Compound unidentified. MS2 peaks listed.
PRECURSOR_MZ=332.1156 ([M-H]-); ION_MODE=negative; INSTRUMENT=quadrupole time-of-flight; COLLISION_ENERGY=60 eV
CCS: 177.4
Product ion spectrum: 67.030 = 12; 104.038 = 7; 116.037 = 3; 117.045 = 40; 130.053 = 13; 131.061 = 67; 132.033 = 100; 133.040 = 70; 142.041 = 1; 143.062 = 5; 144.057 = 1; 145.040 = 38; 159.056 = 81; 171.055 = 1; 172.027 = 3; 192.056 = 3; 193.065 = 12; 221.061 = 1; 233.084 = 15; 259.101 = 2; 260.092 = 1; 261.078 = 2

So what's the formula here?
C18H15N5O2
Predicted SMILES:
CC1C(=O)Nc2ccccc2N1C(=O)c1cc(-n2cccn2)ccn1
Name:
3-methyl-4-[4-(1H-pyrazol-1-yl)pyridine-2-carbonyl]-1,2,3,4-tetrahydroquinoxalin-2-one
